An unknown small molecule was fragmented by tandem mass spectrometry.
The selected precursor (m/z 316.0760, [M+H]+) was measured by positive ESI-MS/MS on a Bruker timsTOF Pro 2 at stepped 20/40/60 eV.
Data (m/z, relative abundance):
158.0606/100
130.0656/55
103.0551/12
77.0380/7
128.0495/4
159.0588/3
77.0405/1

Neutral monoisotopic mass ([M+H]+): 316.0760 - 1.0073 = 315.0687 Da
formula_candidates=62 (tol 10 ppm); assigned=C15H13N3O3S; error=+3.1 ppm; rdbe=11
The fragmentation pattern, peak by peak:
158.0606 C10H8NO+, loss of C5H6N2O2S
130.0656 C9H8N+, loss of C6H6N2O3S
128.0495 C9H6N+, loss of C6H8N2O3S
77.0380 C6H5+, loss of C9H9N3O3S; phenyl
Confirmed: Cn1ccc2c(C(=O)NCc3nc(C(=O)O)cs3)cccc21 (C15H13N3O3S).
